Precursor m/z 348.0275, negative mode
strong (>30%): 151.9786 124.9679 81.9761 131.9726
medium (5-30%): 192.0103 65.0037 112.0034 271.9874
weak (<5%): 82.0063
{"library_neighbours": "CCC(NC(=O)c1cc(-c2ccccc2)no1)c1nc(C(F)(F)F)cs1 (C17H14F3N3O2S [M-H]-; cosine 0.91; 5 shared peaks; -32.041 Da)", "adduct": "[M-H]-", "formula": "C12H10F3N3O4S", "fragments": "271.9874 C10H3F3N2O2S-, 151.9786 C4HF3NS-, 131.9726 C4F2NS-, 81.9761 C3NS-, 65.0037 C4HO-", "smiles": "FC(F)(F)c1csc(C(CC)NC(=O)c2ccc([N+](=O)[O-])o2)n1", "name": "5-nitro-N-{1-[4-(trifluoromethyl)-1,3-thiazol-2-yl]propyl}furan-2-carboxamide", "instrument": "Bruker timsTOF Pro 2", "collision_energy": "40 eV", "ccs": "173.4"}
